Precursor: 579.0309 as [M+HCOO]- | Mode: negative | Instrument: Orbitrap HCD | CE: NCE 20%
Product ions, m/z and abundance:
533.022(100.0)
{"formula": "C25H18Cl3FN2O4", "fragments": "533.022 C25H17Cl3FN2O4-", "smiles": "Cc1cn(C(=O)c2c(-c3c(Cl)cc(Cl)cc3Cl)noc2C(C)(C)F)c2cccc(C=CC(=O)O)c12", "name": "Safusidenib"}
